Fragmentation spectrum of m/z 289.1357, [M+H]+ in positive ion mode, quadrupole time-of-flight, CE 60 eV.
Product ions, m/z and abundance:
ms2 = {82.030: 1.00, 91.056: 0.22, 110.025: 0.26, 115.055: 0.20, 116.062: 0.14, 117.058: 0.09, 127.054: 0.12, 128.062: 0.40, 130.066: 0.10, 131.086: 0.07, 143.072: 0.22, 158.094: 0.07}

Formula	C16H17FN2O2
Smiles	Cc1cc(C(=O)N2CCC(F)(c3ccccc3C)C2)on1
